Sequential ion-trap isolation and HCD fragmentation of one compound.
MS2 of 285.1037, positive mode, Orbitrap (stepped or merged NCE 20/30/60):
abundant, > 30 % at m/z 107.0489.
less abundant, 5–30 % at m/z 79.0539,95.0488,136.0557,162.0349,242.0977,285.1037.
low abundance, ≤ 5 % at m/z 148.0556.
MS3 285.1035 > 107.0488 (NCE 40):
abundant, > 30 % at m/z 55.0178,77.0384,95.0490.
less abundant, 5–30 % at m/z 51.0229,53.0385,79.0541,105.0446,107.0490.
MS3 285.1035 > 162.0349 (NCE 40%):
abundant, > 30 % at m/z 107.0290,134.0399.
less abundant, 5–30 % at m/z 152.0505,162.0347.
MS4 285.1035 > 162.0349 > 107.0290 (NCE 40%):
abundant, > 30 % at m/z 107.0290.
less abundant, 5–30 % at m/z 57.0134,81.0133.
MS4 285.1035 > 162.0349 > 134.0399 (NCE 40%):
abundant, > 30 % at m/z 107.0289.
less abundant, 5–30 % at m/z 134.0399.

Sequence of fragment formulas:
C16H14FN2O2+ -(C9H7FN2O)-> C7H7O+
C16H14FN2O2+ -(C7H9NO)-> C9H5FNO+ -(C2HNO)-> C7H4F+
C16H14FN2O2+ -(C7H9NO)-> C9H5FNO+ -(CO)-> C8H5FN+
adduct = [M+H]+
formula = C16H13FN2O2
smiles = O=C(NCc1cccc(O)c1)c1cc2cc(F)ccc2[nH]1
